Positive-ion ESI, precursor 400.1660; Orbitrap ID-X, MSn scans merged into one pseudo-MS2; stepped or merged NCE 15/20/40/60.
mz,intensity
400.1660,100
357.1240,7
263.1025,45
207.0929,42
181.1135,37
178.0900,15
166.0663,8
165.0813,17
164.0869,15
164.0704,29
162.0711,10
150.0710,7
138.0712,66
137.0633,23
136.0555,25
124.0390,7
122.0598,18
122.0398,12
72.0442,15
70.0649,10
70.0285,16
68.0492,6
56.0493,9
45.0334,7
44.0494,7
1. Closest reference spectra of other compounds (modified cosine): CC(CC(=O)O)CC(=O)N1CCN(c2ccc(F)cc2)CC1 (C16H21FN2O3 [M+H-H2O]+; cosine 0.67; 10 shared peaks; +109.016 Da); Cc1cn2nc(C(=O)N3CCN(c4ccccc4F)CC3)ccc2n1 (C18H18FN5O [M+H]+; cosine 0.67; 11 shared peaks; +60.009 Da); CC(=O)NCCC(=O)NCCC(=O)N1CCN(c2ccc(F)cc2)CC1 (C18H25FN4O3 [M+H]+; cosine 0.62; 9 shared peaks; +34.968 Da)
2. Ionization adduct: [M+H]+
3. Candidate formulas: C17H27ClN5O2P (-0.9 ppm), C18H27Cl2N5O (-1.4 ppm), C21H22FN3O4 (-1.8 ppm), C21H25ClF3NO (+2.6 ppm); 57 CHNOPSFCl formulas within 5 ppm
4. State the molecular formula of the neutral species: C21H22FN3O4
5. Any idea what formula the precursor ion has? C21H23FN3O4+
6. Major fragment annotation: 263.1025 C13H15N2O4+; 207.0929 C11H12FN2O+; 181.1135 C10H14FN2+; 164.0704 C9H10NO2+; 138.0712 C8H9FN+; 137.0633 C8H8FN+; 136.0555 C8H7FN+; 122.0598 C7H8NO+
7. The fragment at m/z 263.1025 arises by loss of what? C8H8FN
8. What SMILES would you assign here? CC1(C)Oc2ccc(NC(=O)C(=O)N3CCN(c4ccc(F)cc4)CC3)cc2O1
